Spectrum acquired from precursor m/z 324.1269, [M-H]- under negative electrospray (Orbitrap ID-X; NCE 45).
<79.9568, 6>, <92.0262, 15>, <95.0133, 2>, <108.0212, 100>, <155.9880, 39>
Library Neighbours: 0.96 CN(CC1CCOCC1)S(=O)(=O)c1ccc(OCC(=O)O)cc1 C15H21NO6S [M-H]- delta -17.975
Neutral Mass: 325.1348
Candidate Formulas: C11H21ClF5N3 (-0.7 ppm), C14H25F2NOS2 (-1.2 ppm), C16H23NO4S (-1.9 ppm), C14H17F2N5O2 (-2.6 ppm), C15H21FN3O2P (-4.2 ppm); 19 CHNOPSFCl formulas within 5 ppm
Formula: C16H23NO4S
Precursor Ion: C16H22NO4S-
Fragments: 155.9880 C6H4O3S-, 92.0262 C6H4O-, 79.9568 O3S-
Smiles: C1CC(N(C)C(=O)CS(=O)(=O)c2ccc(O)cc2)CCC1C
